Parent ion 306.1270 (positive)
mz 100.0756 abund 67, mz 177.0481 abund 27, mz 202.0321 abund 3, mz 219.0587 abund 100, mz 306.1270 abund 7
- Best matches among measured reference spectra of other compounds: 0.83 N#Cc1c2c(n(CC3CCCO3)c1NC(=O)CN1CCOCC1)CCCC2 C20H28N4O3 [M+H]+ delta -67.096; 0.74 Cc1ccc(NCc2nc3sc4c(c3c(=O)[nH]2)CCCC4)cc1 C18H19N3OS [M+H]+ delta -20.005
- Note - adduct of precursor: [M+H]+
- Neutral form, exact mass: 305.1198
- Candidate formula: C15H19N3O2S
- Formula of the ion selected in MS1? C15H20N3O2S+
- Annotate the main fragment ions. 219.0587 C11H11N2OS+, 177.0481 C9H9N2S+, 100.0756 C5H10NO+
- Structural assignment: O=c1[nH]c(CN2CCOCC2)nc2sc3c(c12)CCCC3
- Instrument: Orbitrap ID-X
- CE: NCE 45%
